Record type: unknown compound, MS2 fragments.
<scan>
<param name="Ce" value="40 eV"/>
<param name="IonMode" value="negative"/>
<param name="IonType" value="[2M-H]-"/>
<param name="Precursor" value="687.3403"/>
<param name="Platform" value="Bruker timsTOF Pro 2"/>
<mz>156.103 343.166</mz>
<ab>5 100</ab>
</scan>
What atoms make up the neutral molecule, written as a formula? C19H24N2O4. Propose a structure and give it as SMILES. O=C(O)CCC1CCN(C(=O)CN2C(=O)CCc3ccccc32)CC1.
